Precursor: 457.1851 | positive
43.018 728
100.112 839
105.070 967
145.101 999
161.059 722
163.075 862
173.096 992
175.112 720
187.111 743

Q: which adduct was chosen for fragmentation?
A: [M+H]+
Q: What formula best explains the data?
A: C25H28O8
Q: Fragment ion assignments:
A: 187.111 C13H15O+, 173.096 C12H13O+, 163.075 C10H11O2+, 105.070 C8H9+, 43.018 C2H3O+
Q: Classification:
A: Organoheterocyclic compounds > Dioxepanes > 1,4-dioxepanes
Q: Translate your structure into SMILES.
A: C=C1C2(C)CC3C4(C)OC(C5OC56C4=CC(=O)OC6(C)C)C3(C)C13C(=O)OC(C)C3(O)C2=O
Q: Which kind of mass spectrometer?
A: Orbitrap ID-X
Q: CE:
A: NCE 60%
